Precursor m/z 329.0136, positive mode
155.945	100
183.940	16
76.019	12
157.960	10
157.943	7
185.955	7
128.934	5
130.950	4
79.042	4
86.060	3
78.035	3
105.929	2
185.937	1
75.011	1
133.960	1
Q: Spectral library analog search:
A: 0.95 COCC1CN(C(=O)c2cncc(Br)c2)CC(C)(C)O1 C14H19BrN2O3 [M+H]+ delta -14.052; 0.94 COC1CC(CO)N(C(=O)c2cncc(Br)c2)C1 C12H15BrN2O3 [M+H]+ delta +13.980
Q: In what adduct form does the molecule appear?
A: [M+H]+
Q: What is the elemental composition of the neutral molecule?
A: C12H13BrN2O4
Q: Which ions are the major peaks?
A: 185.955 C6H5BrNO+; 183.940 C6H3BrNO+; 157.960 C5H5BrN+; 155.945 C5H3BrN+; 79.042 C5H5N+; 76.019 C5H2N+
Q: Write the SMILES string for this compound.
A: O=C(O)CC1COCCN1C(=O)c1cncc(Br)c1
Q: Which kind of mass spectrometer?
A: Bruker timsTOF Pro 2
Q: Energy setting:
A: 60 eV
Q: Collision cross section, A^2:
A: 165.9
